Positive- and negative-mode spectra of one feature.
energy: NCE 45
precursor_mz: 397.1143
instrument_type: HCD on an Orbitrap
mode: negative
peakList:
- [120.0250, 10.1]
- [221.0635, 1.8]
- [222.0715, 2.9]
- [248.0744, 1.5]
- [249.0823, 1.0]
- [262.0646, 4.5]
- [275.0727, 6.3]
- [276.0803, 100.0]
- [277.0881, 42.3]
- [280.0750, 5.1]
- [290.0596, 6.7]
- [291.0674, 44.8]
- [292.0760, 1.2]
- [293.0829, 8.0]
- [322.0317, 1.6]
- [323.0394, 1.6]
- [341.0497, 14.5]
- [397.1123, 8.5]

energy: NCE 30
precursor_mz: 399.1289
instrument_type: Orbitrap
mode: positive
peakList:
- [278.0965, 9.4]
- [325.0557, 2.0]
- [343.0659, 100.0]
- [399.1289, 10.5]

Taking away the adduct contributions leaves 398.1216 from 397.1143 as [M-H]-; 398.1216 from 399.1289 as [M+H]+.
FORMULA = C20H19FN4O2S
FRAGMENTS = from the [M+H]+ precursor, 343.0659 C16H12FN4O2S+
SMILES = CC(C)(C)S(=O)(=O)c1ccc2nccc(Nc3n[nH]c4ccc(F)cc34)c2c1
